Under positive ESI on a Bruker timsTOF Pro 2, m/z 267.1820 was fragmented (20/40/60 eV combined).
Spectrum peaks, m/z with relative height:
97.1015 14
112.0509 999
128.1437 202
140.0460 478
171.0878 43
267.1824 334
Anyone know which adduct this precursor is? [M+H]+. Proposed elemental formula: C13H22N4O2. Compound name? N-(cyclohexylmethyl)-N-methyl-2-(1-methyl-5-oxo-4,5-dihydro-1H-1,2,4-triazol-4-yl)acetamide. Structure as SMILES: CN(CC1CCCCC1)C(=O)Cn1cnn(C)c1=O.
